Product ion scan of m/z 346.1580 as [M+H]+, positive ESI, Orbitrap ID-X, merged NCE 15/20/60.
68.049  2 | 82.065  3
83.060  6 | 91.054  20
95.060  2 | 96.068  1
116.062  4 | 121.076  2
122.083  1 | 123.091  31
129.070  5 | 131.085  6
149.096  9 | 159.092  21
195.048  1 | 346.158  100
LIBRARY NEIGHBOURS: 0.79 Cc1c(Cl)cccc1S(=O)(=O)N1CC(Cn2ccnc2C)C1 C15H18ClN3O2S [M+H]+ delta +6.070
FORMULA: C18H23N3O2S
SMILES: Cc1nccn1CC1CN(S(=O)(=O)c2ccc3c(c2)CCCC3)C1
